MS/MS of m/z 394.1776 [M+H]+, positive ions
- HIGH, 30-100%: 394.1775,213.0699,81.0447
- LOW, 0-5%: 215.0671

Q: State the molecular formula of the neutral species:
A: C17H26F3N3O2S
Q: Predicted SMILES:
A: CC1(C)CN(Cc2cnn(C3(C)CCS(=O)(=O)C3)c2)CCC1C(F)(F)F
Q: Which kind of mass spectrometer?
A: Bruker timsTOF Pro 2
Q: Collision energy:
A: stepped 20/40/60 eV
Q: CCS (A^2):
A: 183.9
